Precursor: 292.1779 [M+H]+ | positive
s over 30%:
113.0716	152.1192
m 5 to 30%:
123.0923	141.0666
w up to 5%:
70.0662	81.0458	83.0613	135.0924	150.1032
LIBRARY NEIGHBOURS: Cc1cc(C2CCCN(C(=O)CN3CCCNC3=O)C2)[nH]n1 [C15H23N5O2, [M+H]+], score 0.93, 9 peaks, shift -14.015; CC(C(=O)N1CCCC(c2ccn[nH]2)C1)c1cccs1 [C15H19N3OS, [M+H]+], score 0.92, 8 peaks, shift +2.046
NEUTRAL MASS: 291.1695
FORMULA: C14H21N5O2
FRAGMENTS: 152.1192 C8H14N3+, 141.0666 C6H9N2O2+, 113.0716 C5H9N2O+
RDBE: 7
SMILES: O=C(CN1CCCNC1=O)N1CCCC(c2ccn[nH]2)C1
INSTRUMENT: Bruker timsTOF Pro 2
COLLISION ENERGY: 20/40/60 eV combined
